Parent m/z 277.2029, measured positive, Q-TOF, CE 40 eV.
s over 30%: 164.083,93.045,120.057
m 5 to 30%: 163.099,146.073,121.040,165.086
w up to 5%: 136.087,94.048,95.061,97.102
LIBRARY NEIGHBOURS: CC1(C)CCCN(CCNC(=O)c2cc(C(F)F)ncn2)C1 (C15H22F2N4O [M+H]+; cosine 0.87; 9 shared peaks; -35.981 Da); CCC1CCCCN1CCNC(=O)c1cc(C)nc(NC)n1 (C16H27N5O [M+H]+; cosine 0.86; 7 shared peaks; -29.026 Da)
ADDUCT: [M+H]+
CANDIDATE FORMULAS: C15H24N4O (+2.2 ppm), C13H29N2O2P (-3.8 ppm), C8H21FN10 (+7.8 ppm); 8 CHNOPSFCl formulas within 10 ppm
FORMULA: C15H24N4O
RDBE: 6
GROUPS: amide; secondary amine; pyrimidine
SMILES: Cc1nccc(C(=O)NCCNC2CCCCCC2)n1
